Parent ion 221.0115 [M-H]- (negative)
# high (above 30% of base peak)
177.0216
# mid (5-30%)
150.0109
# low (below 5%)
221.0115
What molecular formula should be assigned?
C10H7ClN2O2
Main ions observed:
177.0216 C9H6ClN2-
Translate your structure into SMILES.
O=C(O)c1cnn(-c2cccc(Cl)c2)c1
Instrument:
Orbitrap ID-X
Energy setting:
NCE 20
